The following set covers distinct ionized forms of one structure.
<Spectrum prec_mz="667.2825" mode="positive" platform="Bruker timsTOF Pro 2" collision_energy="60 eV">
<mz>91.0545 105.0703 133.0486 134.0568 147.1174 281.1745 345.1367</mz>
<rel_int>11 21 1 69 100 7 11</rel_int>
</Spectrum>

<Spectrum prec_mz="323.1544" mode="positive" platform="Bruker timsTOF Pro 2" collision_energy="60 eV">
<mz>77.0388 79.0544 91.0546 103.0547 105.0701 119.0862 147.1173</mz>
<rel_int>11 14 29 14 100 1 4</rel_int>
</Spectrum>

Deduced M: 322.1466 from 667.2825 as [2M+Na]+, 322.1471 from 323.1544 as [M+H]+.
1. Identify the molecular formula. C15H22N4O2S
2. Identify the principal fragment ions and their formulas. from the [M+H]+ precursor, 105.0701 C8H9+; 103.0547 C8H7+; 91.0546 C7H7+; 79.0544 C6H7+; 77.0388 C6H5+
3. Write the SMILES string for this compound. CC(C)Cc1ccc(CS(=O)(=O)C(C)c2nnnn2C)cc1
